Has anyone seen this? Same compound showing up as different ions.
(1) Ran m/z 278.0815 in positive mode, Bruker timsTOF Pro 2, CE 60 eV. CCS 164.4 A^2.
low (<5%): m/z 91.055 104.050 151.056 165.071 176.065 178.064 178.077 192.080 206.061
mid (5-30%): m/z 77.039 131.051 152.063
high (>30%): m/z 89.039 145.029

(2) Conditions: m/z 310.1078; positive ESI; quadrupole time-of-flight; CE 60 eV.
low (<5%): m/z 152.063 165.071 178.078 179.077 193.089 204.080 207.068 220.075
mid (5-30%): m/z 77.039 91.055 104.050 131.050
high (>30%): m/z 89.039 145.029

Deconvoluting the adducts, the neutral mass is 309.1004 from 278.0815 as [M+H-CH3OH]+; 309.1005 from 310.1078 as [M+H]+.
{"formula": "C18H15NO4", "fragments": "from the [M+H-CH3OH]+ precursor, 145.029 C9H5O2+, 131.051 C9H7O+, 89.039 C7H5+, 77.039 C6H5+", "smiles": "COC(=O)c1ccc(C)c(NC(=O)c2cc3ccccc3o2)c1"}
